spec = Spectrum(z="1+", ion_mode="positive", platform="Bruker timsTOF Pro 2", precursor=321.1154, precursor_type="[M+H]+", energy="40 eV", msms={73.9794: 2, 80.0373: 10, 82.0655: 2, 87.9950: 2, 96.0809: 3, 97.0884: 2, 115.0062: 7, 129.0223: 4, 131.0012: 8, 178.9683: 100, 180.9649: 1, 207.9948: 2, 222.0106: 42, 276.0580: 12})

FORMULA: C12H21ClN4O2S
SMILES: CN(C)C1CCCN(S(=O)(=O)c2c(Cl)cnn2C)CC1
